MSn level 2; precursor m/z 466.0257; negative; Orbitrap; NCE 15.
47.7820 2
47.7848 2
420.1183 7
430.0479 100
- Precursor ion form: [M+Cl]-
- Molecular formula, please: C17H10F9NO2
- Assign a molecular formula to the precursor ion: C17H10ClF9NO2-
- Top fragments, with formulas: 430.0479 C17H9F9NO2-
- Neutral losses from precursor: ClH (hydrogen chloride) to 430.0479
- Predicted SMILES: O=C(Nc1ccc(C(O)(C(F)(F)F)C(F)(F)F)cc1)c1ccc(C(F)(F)F)cc1
